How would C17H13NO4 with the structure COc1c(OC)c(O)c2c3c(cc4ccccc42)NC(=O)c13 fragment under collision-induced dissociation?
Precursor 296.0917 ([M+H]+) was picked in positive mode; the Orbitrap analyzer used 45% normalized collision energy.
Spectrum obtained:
pk 152.0622 2 | pk 179.0733 5 | pk 207.0682 34 <C14H9NO+> | pk 235.0633 10 <C15H9NO2+> | pk 236.0710 3 <C15H10NO2+> | pk 238.0502 15 <C14H8NO3+> | pk 263.0579 100 <C16H9NO3+> | pk 266.0449 13 <C15H8NO4+>
pk 281.0686 9 <C16H11NO4+>
